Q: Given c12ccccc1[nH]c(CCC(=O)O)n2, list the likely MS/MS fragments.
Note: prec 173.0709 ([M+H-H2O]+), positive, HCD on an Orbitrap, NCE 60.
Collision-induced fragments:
major, 30-100%: [92.0497 104.0497 131.0609]
moderate, 5-30%: [55.0179 65.0386 95.0493 119.0608 145.0767]
minor, 0-5%: [77.0386]
